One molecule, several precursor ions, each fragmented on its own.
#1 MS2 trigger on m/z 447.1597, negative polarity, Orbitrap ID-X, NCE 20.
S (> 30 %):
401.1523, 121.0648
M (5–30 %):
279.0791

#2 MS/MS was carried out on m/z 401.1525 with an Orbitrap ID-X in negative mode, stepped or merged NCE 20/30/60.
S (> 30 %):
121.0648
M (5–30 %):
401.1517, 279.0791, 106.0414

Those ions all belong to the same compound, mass 402.1615 from 447.1597 as [M+HCOO]-, 402.1598 from 401.1525 as [M-H]-.
Question: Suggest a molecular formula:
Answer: C21H26N2O4S
Question: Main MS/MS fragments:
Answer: from the [M-H]- precursor, 121.0648 C8H9O-; 106.0414 C7H6O-
Question: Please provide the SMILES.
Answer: CCc1ccc(OCCCNS(=O)(=O)c2ccc(C3CNC(=O)C3)cc2)cc1
